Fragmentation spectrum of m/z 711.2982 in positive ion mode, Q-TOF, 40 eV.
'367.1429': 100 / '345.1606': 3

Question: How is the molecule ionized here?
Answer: [2M+Na]+
Question: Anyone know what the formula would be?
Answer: C19H21FN2O3
Question: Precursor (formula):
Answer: C38H42F2N4NaO6+
Question: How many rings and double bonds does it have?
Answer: 10
